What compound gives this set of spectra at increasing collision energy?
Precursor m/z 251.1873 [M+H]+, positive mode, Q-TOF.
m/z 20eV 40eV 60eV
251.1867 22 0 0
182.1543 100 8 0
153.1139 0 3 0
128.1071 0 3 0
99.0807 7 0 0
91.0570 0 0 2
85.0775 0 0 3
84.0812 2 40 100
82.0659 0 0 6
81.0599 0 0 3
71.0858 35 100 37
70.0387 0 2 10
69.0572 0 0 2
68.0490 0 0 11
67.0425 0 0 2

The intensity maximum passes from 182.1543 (C11H20NO+) at low energy to 84.0812 (C5H10N+) at high energy.
fragments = 182.1543 C11H20NO+, 84.0812 C5H10N+, 71.0858 C5H11+, 68.0490 C4H6N+
formula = C13H22N4O
smiles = CCC(C)(C)C(=O)N1CCCC(n2cncn2)C1
name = 2,2-dimethyl-1-[3-(1H-1,2,4-triazol-1-yl)piperidin-1-yl]butan-1-one
